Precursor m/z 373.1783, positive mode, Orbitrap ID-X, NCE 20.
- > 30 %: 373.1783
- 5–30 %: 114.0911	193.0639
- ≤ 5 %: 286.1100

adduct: [M+H]+
neutral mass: 372.1719
formula: C17H28N2O5S
precursor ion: C17H29N2O5S+
fragments: 193.0639 C6H13N2O3S+, 114.0911 C6H12NO+
name: 2,5-diethoxy-4-methyl-N-[2-(4-morpholinyl)ethyl]benzenesulfonamide
smiles: CCOc1cc(S(=O)(=O)NCCN2CCOCC2)c(OCC)cc1C
